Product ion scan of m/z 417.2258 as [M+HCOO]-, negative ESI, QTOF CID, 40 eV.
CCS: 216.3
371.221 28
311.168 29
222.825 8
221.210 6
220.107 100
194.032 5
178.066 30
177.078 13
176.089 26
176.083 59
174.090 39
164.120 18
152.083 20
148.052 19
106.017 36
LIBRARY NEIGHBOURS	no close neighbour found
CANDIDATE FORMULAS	C19H28N6O2 (+0.6 ppm), C24H33FS (-3.0 ppm), C17H27F3N6 (+7.2 ppm); 43 CHNOPSFCl formulas within 10 ppm
FORMULA	C19H28N6O2
FRAGMENTS	371.221 C19H27N6O2-; 220.107 C11H14N3O2-; 176.083 C9H10N3O-; 152.083 C7H10N3O-; 148.052 C7H6N3O-
NEUTRAL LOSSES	CH2O2 (formic acid from the adduct) to 371.221
SMILES	CC(C)n1cc(C2OCCC2NC(=O)NCc2cccnc2N(C)C)cn1
